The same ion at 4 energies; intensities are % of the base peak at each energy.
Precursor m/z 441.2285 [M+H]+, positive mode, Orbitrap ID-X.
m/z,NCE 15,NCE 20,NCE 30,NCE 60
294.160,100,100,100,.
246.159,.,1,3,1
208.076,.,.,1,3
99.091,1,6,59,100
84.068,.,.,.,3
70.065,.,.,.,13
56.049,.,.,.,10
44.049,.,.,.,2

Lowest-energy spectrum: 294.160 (C18H20N3O+) on top. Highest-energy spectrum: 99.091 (C5H11N2+) on top.
{"fragments": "294.160 C18H20N3O+, 99.091 C5H11N2+, 70.065 C4H8N+", "formula": "C27H28N4O2", "smiles": "O=C(NCCc1ccccc1)N1CCN(Cc2nc3cc(-c4ccccc4)ccc3o2)CC1"}
